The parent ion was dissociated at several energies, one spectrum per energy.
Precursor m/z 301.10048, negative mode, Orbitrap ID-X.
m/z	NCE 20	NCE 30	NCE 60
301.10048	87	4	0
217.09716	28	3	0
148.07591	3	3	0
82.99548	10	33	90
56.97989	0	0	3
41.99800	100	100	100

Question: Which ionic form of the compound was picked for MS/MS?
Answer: [M-H]-
Question: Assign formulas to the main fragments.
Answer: 217.09716 C12H13N2O2-, 82.99548 C4H3S-, 41.99800 CNO-
Question: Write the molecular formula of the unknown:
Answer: C16H18N2O2S
Question: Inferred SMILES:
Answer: Cc1ccc(C(=O)NCCNC(=O)c2cccs2)cc1C
